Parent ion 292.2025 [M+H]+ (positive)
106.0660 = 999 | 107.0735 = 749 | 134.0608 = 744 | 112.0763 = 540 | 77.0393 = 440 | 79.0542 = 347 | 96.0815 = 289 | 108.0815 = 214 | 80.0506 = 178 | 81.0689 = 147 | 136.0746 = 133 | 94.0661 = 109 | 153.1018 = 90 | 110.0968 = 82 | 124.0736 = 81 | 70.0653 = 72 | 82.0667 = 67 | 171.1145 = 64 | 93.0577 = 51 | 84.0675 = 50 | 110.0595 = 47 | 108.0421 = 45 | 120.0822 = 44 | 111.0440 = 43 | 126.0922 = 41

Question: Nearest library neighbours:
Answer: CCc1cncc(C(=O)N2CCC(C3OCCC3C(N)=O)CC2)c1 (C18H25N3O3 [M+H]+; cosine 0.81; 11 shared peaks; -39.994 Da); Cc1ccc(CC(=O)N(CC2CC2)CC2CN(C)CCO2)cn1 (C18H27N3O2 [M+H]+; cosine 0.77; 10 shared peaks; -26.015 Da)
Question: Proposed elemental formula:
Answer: C16H25N3O2
Question: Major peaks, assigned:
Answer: 134.0608 C8H8NO+, 112.0763 C6H10NO+, 108.0815 C7H10N+, 107.0735 C7H9N+, 106.0660 C7H8N+, 96.0815 C6H10N+, 79.0542 C6H7+, 77.0393 C6H5+
Question: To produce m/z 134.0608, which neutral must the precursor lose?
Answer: C8H18N2O
Question: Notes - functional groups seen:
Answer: amide; alcohol; tertiary amine; pyridine; piperazine
Question: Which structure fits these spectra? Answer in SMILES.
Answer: CCC(O)CN1CCN(C(=O)Cc2ccc(C)nc2)CC1
Question: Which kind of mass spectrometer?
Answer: Bruker timsTOF Pro 2
Question: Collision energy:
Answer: 60 eV
Question: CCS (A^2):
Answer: 169.8
